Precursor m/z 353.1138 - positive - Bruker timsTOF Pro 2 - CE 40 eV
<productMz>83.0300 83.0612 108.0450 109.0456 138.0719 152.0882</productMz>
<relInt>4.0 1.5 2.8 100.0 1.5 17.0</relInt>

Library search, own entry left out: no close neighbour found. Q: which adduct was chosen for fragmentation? [M+H]+. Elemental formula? C17H18F2N2O2S. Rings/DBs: 9. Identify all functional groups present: tertiary amine, sulfonamide, benzene ring, piperazine, aryl fluoride. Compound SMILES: O=S(=O)(c1cccc(F)c1)N1CCN(Cc2ccccc2F)CC1.
